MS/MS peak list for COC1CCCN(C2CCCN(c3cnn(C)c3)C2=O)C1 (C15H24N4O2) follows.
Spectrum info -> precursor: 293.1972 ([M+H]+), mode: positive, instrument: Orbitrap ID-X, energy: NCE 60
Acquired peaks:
55.0540 56 C4H7+
56.0492 40 C3H6N+
67.0539 32 C5H7+
68.0492 72 C4H6N+
82.0648 139 C5H8N+
83.0726 83 C5H9N+
84.0805 122 C5H10N+
94.0648 47 C6H8N+
108.0553 146 C5H6N3+
108.0805 64 C7H10N+
110.0710 57 C5H8N3+
134.0961 31 C9H12N+
136.1118 184 C9H14N+
148.0866 53 C8H10N3+
150.1023 999 C8H12N3+
168.1382 137 C10H18NO+
